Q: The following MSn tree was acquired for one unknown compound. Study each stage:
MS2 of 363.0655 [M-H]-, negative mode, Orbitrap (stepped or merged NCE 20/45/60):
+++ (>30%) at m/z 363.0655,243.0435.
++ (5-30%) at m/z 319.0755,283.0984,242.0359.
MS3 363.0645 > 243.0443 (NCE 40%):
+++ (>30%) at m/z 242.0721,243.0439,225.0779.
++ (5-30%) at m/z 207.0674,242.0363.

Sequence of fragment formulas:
C19H12ClN4O2- -(C7H4O2)-> C12H8ClN4-
FORMULA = C19H13ClN4O2
NAME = 3-{[2-(3-chlorophenyl)imidazo[1,2-a]pyrazin-3-yl]amino}benzoic acid
SMILES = O=C(O)c1cccc(Nc2c(-c3cccc(Cl)c3)nc3cnccn23)c1
